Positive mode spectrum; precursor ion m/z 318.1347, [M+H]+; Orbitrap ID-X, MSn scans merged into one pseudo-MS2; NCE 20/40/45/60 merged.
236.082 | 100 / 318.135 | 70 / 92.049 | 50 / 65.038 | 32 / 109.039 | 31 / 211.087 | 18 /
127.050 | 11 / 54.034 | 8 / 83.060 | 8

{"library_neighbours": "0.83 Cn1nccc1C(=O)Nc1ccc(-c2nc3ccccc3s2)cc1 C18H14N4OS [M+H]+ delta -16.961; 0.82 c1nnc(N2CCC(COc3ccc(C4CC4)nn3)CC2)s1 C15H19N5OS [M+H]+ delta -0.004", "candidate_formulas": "C18H23NS2 (+0.7 ppm), C18H15N5O (-0.7 ppm), C10H17ClFN9 (-1.7 ppm), C15H16FN5O2 (-4.3 ppm); 21 CHNOPSFCl formulas within 5 ppm", "formula": "C18H15N5O", "smiles": "Cn1ccc(C(=O)Nc2ccc(-c3nc4ccccc4[nH]3)cc2)n1"}
